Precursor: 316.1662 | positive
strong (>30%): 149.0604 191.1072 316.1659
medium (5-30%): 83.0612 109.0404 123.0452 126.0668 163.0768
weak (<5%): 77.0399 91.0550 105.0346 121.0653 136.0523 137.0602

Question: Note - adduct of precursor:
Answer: [M+H]+
Question: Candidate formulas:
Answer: C10H27ClN5O2P (-0.5 ppm), C11H27Cl2N5O (-1.1 ppm), C17H21N3O3 (+2.0 ppm); 34 CHNOPSFCl formulas within 10 ppm
Question: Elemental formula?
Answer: C17H21N3O3
Question: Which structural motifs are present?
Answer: amide, benzene ring, pyrazole
Question: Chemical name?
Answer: N-[1-(2,3-dihydro-1,4-benzodioxin-6-yl)-2-methylpropyl]-5-methyl-1H-pyrazole-4-carboxamide
Question: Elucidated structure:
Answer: Cc1[nH]ncc1C(=O)NC(c1ccc2c(c1)OCCO2)C(C)C
Question: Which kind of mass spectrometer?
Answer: Bruker timsTOF Pro 2
Question: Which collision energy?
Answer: 20/40/60 eV combined
Question: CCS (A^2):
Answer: 187.6
